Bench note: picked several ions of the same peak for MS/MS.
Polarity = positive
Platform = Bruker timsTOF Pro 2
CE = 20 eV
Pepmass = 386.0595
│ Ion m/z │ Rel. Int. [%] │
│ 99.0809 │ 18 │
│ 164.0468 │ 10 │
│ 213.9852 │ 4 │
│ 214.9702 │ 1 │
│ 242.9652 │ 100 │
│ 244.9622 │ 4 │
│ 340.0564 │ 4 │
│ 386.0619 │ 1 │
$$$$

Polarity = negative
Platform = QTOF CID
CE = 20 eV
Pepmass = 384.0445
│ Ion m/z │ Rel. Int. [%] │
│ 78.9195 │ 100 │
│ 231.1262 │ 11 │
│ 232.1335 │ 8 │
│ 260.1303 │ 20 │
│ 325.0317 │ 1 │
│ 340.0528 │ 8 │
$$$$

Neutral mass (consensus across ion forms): 385.0522 from 386.0595 as [M+H]+, 385.0518 from 384.0445 as [M-H]-
{"formula": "C16H20BrNO5", "fragments": "from the [M+H]+ precursor, 340.0564 C15H19BrNO3+, 242.9652 C9H8BrO3+, 213.9852 C8H9BrNO+, 164.0468 C9H8O3+, 99.0809 C6H11O+", "smiles": "COc1ccc(C(NC(=O)C2OC(C)CC2C)C(=O)O)cc1Br"}
